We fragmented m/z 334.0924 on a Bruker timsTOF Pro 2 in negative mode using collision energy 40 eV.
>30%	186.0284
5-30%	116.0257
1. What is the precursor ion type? [M-H]-
2. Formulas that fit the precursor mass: C15H12F3N5O (+0.8 ppm), C12H25Cl2FNO2P (+3.8 ppm), C10H22ClNO9 (+4.1 ppm), C12H21N3O4S2 (+6.9 ppm), C12H22ClF3NO2P (-9.6 ppm); 73 CHNOPSFCl formulas within 10 ppm
3. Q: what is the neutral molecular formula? C15H12F3N5O
4. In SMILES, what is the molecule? N#Cc1ccc(C(F)(F)F)nc1NCCNC(=O)c1cccnc1
5. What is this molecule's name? N-(2-{[3-cyano-6-(trifluoromethyl)pyridin-2-yl]amino}ethyl)pyridine-3-carboxamide
